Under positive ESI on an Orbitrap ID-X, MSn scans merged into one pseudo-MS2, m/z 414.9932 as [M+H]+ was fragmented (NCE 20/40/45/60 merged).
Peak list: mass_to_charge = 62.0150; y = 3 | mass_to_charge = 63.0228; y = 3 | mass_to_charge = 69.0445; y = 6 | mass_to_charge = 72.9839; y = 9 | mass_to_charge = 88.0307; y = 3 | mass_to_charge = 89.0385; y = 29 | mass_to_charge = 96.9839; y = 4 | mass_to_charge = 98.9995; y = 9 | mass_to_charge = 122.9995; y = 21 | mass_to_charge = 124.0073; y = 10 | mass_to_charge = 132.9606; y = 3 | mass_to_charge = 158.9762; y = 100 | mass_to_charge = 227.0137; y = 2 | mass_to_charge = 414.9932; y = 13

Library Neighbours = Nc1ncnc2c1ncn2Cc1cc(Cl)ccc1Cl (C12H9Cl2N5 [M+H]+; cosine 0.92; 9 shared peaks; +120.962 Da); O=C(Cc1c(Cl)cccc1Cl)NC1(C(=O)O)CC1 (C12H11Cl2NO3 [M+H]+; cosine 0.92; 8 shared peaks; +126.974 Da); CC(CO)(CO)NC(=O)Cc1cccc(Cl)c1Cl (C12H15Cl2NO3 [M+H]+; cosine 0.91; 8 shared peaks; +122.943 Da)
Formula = C18H14Cl4N2O
Fragments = 158.9762 C7H5Cl2+, 122.9995 C7H4Cl+, 89.0385 C7H5+
Class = Benzylethers
Name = Isoconazole
Smiles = c1ccc(Cl)c(COC(Cn2ccnc2)c2ccc(Cl)cc2Cl)c1Cl
